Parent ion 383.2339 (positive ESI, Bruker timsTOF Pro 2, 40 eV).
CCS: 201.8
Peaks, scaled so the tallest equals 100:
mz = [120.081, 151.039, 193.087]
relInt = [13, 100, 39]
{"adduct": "[M+H]+", "candidate_formulas": "C17H36Cl2N4O (0.0 ppm), C16H36ClN4O2P (+0.5 ppm), C23H30N2O3 (+2.6 ppm), C15H29F3N6O2 (-9.9 ppm); 46 CHNOPSFCl formulas within 10 ppm", "formula": "C23H30N2O3", "fragments": "193.087 C11H13O3+; 151.039 C8H7O3+; 120.081 C8H10N+", "groups": "amide, methoxy, tertiary amine, benzene ring, pyrrolidine", "smiles": "O=C(Nc1cc(CN2CCCC2)ccc1C)c1ccc(OC)cc1OC(C)C", "name": "4-methoxy-N-{2-methyl-5-[(pyrrolidin-1-yl)methyl]phenyl}-2-(propan-2-yloxy)benzamide"}
